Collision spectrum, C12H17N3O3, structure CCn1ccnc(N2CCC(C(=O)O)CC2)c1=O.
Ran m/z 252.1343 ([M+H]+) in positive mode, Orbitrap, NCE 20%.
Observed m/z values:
m/z,I
234.1238,100
252.1343,71
206.1289,39
152.0818,12
